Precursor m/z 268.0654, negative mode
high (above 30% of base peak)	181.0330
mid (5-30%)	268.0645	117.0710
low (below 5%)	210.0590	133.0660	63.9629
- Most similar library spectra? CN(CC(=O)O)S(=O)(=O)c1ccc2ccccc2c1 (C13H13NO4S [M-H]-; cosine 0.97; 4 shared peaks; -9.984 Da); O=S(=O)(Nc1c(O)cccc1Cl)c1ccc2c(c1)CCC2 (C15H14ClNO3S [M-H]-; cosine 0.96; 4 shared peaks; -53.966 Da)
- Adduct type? [M-H]-
- Candidate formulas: C12H13ClFN3O (-1.6 ppm), C12H15NO4S (+1.8 ppm), C7H16ClN5O2S (+5.0 ppm), C10H18ClFNO2P (-7.8 ppm); 23 CHNOPSFCl formulas within 10 ppm
- What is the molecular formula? C12H15NO4S
- Peak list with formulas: 210.0590 C10H12NO2S-, 181.0330 C9H9O2S-, 117.0710 C9H9-
- Functional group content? carboxylic acid, sulfonamide, benzene ring
- Top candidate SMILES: CN(CC(=O)O)S(=O)(=O)c1ccc2c(c1)CCC2
- What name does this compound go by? 2-(N-methyl-2,3-dihydro-1H-indene-5-sulfonamido)acetic acid
- Instrument: Bruker timsTOF Pro 2
- CE: 20/40/60 eV combined
- Collision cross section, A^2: 163.5
